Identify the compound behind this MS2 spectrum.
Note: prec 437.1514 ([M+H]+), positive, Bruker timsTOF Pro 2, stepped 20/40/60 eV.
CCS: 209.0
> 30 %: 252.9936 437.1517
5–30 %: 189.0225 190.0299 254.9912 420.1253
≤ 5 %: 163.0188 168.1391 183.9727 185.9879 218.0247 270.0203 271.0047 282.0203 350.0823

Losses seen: H3N (ammonia) to 420.1253
Formula: C21H26Cl2N4O2
Inferred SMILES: Cc1cc(C(=O)N2CCC(C3OCCCC3N)CC2)nn1-c1ccc(Cl)cc1Cl
